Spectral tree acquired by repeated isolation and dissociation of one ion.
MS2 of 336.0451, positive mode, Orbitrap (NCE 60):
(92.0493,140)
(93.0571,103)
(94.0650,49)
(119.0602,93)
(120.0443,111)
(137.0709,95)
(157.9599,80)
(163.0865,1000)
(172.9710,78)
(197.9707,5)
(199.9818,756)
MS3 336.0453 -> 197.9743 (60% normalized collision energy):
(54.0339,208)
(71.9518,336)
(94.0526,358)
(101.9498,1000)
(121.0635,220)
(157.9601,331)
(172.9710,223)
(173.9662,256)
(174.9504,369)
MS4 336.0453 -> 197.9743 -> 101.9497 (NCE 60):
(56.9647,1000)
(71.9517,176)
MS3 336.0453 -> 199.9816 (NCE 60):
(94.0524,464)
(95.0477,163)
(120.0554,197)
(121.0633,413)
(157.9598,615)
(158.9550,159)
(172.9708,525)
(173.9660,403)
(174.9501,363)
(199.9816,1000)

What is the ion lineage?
C13H15BrN5O+ -(C7H8N2O)-> C6H7BrN3+
adduct	[M+H]+
formula	C13H14BrN5O
smiles	O=c1cc(C2CC2)ncn1CCNc1ncc(Br)cn1
